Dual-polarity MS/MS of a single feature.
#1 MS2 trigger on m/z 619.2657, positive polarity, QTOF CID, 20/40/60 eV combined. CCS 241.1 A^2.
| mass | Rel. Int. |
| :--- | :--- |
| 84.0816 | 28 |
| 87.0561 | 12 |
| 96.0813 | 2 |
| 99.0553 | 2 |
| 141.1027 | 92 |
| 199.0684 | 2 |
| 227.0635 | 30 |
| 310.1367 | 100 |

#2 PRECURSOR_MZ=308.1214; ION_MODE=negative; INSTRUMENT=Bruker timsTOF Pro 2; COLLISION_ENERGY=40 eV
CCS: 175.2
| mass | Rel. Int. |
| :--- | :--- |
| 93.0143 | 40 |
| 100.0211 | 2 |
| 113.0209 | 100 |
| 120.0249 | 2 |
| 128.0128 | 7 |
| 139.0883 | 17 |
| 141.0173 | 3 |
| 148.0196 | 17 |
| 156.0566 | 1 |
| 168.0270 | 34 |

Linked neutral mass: 309.1292 from 619.2657 as [2M+H]+, 309.1287 from 308.1214 as [M-H]-
{"formula": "C15H17F2N3O2", "fragments": "from the [2M+H]+ precursor, 310.1367 C15H18F2N3O2+; 141.1027 C7H13N2O+; 87.0561 C3H7N2O+; 84.0816 C5H10N+", "smiles": "O=C1CN(C(=O)NCc2cc(F)ccc2F)CN1CC1CC1", "name": "3-(cyclopropylmethyl)-N-[(2,5-difluorophenyl)methyl]-4-oxoimidazolidine-1-carboxamide"}
